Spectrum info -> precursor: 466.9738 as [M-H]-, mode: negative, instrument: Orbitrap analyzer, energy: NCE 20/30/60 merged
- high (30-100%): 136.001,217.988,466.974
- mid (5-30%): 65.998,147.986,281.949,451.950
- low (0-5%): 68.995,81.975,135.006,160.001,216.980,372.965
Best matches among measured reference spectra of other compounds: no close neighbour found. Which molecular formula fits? C16H12ClF3N2O5S2. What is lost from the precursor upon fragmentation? CH3 (a methyl radical) to 451.950. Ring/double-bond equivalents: 10. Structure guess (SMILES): O=S(=O)(Nc1c(Cl)cc(OC)cc1OC)c1cc(-c2cc(C(F)(F)F)on2)cs1.
